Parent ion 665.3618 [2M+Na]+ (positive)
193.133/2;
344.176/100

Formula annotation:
C17H24FN3O2
In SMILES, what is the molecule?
CC(NC(=O)NCc1cccc(F)c1)C(=O)N1CCCCC1C
Instrument:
Bruker timsTOF Pro 2
Which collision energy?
40 eV
CCS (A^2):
252.2
